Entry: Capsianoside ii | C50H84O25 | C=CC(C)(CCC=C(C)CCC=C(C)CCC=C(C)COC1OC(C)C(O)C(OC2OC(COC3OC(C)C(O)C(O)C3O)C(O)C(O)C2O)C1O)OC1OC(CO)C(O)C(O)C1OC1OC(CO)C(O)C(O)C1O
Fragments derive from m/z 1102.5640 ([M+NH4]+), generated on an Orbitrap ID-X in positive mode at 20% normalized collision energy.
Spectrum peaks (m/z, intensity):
BEGIN PEAKS
293.124 999
129.054 778
309.118 766
271.242 753
85.028 654
147.065 518
273.097 380
239.092 338
END PEAKS
